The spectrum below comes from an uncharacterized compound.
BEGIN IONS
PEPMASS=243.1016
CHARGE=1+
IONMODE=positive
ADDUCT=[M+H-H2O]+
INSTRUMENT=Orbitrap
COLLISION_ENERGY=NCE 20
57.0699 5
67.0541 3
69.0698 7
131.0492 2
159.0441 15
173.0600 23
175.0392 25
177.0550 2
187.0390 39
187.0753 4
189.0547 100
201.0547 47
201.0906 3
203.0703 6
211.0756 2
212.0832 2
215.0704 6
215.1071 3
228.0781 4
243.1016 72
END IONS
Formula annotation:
C15H16O4
Enter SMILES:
C=C(C)C(O)Cc1c(OC)ccc2ccc(=O)oc12
Library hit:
Auraptenol
